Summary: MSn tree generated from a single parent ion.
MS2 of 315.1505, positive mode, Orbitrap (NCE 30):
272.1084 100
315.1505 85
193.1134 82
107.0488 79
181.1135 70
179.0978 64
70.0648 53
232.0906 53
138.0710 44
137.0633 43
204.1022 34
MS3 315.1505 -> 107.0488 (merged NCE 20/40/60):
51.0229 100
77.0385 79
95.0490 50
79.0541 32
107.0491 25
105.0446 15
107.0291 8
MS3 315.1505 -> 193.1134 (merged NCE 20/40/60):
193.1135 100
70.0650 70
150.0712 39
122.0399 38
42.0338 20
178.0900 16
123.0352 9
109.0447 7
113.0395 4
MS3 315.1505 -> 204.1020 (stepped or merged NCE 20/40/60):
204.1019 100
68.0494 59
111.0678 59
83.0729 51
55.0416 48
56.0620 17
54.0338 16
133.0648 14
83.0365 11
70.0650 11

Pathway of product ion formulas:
C18H20FN2O2+ -(C11H13FN2O)-> C7H7O+
C18H20FN2O2+ -(C7H6O2)-> C11H14FN2+
C18H20FN2O2+ -(C6H6FN)-> C12H14NO2+
Adduct	[M+H]+
Formula	C18H19FN2O2
Smiles	O=C(COc1ccccc1)N1CCN(c2ccccc2F)CC1
